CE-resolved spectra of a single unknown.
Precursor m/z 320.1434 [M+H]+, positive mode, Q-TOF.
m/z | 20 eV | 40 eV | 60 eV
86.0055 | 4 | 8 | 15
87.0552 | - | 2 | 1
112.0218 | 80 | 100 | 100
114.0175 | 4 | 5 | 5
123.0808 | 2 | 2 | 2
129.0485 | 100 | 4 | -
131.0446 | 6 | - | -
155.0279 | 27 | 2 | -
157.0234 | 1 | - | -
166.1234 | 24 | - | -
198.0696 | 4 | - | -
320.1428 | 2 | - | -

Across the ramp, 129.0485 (C5H9N2S+) is the base peak at the low end and 112.0218 (C5H6NS+) at the high end.
Suggest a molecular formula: C16H21N3O2S
Q: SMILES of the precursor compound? Cc1cc(C)cc(OCCNC(=O)NC(C)c2nccs2)c1
